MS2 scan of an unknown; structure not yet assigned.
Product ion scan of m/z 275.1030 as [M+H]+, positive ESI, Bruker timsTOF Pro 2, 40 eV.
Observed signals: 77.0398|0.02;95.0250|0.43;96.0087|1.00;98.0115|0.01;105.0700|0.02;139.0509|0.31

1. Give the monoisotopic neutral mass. 274.0954
2. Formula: C14H14N2O4
3. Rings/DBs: 9
4. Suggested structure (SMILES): O=C(c1cocn1)N1CCOc2ccccc2C1CO
5. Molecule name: [4-(1,3-oxazole-4-carbonyl)-2,3,4,5-tetrahydro-1,4-benzoxazepin-5-yl]methanol
